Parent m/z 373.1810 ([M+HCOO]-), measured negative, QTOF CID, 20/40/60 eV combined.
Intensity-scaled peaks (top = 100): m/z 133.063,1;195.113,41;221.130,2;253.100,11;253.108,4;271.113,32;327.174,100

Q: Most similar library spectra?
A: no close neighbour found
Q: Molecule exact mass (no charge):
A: 328.1821
Q: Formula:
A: C16H28N2O3S
Q: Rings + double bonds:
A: 4
Q: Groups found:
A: amide, piperidine
Q: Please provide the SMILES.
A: CC(C)(C)S(=O)CCNC(=O)C1CCCN(C(=O)C2CC2)C1
Q: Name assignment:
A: 1-cyclopropanecarbonyl-N-[2-(2-methylpropane-2-sulfinyl)ethyl]piperidine-3-carboxamide
